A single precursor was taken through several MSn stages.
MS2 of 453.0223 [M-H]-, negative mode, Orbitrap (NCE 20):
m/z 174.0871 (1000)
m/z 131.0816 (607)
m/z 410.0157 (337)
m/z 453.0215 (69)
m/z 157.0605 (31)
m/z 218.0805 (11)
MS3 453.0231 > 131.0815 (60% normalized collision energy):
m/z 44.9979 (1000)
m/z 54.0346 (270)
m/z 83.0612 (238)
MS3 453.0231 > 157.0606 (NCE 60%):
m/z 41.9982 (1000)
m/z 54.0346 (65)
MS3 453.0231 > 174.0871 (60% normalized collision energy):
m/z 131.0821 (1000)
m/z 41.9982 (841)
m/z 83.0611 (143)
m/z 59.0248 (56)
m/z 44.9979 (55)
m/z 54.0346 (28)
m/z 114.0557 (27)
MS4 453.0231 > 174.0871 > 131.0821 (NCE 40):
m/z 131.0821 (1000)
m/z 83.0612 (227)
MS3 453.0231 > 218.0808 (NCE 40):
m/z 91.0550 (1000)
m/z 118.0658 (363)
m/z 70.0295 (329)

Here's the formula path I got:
C17H18BrN4O4S- -(C11H6BrNOS)-> C6H12N3O3- -(CHNO)-> C5H11N2O2-
{"formula": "C17H19BrN4O4S", "smiles": "NC(=O)NCCCC(NC(=O)Cc1csc(-c2cccc(Br)c2)n1)C(=O)O"}
